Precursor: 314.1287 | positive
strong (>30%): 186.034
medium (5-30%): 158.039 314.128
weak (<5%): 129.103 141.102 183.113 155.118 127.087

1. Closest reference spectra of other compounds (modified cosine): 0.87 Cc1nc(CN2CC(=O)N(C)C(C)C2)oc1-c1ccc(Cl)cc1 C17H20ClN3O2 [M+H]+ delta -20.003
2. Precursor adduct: [M+H]+
3. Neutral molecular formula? C12H19N5O3S
4. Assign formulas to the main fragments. 186.034 C6H8N3O2S+; 158.039 C5H8N3OS+; 129.103 C6H13N2O+
5. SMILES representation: CC(=O)N1CCN(C(=O)C(C)Sc2n[nH]c(=O)n2C)CC1
6. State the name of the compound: 3-{[1-(4-acetylpiperazin-1-yl)-1-oxopropan-2-yl]sulfanyl}-4-methyl-4,5-dihydro-1H-1,2,4-triazol-5-one
7. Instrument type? Bruker timsTOF Pro 2
8. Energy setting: 20 eV
9. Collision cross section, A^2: 164.5
